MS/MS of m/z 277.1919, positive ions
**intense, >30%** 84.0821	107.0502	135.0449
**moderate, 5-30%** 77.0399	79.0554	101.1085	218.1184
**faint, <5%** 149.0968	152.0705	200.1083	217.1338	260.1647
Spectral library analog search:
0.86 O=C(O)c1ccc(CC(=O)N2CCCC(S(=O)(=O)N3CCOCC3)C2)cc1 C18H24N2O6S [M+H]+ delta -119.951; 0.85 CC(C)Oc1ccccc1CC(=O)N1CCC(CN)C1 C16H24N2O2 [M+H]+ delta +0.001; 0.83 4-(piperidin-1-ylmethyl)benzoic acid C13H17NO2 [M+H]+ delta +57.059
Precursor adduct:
[M+H]+
Exact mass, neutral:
276.1838
Formula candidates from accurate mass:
C14H29O3P (-2.9 ppm), C16H24N2O2 (+3.1 ppm), C13H28N2O2S (-9.1 ppm); 8 CHNOPSFCl formulas within 10 ppm
Proposed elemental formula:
C16H24N2O2
Note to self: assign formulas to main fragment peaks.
135.0449 C8H7O2+; 107.0502 C7H7O+; 84.0821 C5H10N+
Key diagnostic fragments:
77.0399 = phenyl
Inferred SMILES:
C(N)C1CCCN1C(=O)Cc1ccccc1OC(C)C
Identify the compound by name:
1-[2-(aminomethyl)pyrrolidin-1-yl]-2-[2-(propan-2-yloxy)phenyl]ethan-1-one
MS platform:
Bruker timsTOF Pro 2
CE:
40 eV
Collision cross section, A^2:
167.0
